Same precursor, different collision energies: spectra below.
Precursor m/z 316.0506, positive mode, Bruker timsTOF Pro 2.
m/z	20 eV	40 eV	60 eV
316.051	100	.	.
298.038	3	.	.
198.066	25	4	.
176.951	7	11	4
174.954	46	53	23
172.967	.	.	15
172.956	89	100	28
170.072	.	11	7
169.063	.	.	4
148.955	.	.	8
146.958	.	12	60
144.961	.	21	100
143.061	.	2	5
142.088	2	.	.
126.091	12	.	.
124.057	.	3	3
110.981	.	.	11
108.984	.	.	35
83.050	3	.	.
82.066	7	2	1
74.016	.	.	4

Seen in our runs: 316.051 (C14H16Cl2NO3+) tops the low-energy scan, 144.961 (C6H3Cl2+) tops the high-energy scan.
{"adduct": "[M+H]+", "fragments": "172.956 C7H3Cl2O+, 144.961 C6H3Cl2+, 126.091 C7H12NO+, 108.984 C6H2Cl+", "formula": "C14H15Cl2NO3", "smiles": "O=C(O)CC1CCN(C(=O)c2ccc(Cl)c(Cl)c2)CC1"}
